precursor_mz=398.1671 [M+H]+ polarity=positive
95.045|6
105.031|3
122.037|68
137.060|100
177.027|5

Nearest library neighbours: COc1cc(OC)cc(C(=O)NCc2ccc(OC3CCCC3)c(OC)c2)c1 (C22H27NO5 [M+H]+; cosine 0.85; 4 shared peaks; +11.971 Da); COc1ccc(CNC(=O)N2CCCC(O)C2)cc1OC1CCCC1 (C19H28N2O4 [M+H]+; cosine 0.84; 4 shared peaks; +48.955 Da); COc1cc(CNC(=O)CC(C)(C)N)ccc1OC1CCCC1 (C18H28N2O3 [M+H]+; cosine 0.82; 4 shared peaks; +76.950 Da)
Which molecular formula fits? C19H22F3N3O3
functional_groups: amide, methoxy, benzene ring, pyrazole, trifluoromethyl
Please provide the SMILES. COc1ccc(CNC(=O)c2cnn(CC(F)(F)F)c2)cc1OC1CCCC1
Instrument: Bruker timsTOF Pro 2
Which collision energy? 60 eV
Collision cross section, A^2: 208.0
